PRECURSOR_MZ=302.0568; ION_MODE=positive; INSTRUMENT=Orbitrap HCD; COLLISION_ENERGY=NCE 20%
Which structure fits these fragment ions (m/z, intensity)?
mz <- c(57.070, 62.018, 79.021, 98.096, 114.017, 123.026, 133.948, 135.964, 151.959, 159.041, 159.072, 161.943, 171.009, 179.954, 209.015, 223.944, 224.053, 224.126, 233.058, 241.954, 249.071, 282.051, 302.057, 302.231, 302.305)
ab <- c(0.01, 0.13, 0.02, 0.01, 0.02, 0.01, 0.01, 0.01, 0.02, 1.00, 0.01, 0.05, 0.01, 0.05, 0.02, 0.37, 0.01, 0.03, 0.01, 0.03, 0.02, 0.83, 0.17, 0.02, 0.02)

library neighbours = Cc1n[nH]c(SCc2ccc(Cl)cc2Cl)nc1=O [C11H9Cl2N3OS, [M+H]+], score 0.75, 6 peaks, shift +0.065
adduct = [M+H]+
candidate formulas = C12H10F3N3OS (-0.5 ppm), C9H8F5N3O3 (+3.1 ppm), C7H14ClFN5O3P (-3.8 ppm); 28 CHNOPSFCl formulas within 5 ppm
formula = C12H10F3N3OS
fragments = 282.051 C12H10F2N3OS+, 159.041 C8H6F3+
smiles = Cc1n[nH]c(SCc2cccc(C(F)(F)F)c2)nc1=O
